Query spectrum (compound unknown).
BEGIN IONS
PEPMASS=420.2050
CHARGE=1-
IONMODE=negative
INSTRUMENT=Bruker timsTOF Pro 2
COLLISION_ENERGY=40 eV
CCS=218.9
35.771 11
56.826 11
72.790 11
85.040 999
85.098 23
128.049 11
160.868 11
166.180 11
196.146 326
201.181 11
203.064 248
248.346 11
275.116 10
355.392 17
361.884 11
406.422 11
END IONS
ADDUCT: [M+HCOO]-
FORMULA: C19H26FN5O2
SMILES: Cc1cc(-c2noc(C(C)NC(=O)NCC3CCN(C)CC3)n2)ccc1F
